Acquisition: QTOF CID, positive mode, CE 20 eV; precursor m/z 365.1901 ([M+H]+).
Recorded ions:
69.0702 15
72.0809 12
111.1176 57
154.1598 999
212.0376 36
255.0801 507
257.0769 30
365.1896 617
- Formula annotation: C19H28N2O3S
- Elucidated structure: CCS(=O)(=O)c1ccc2oc(CN(C)C(C)C3CCCCC3)nc2c1
- Which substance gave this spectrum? (1-cyclohexylethyl)({[5-(ethanesulfonyl)-1,3-benzoxazol-2-yl]methyl})methylamine
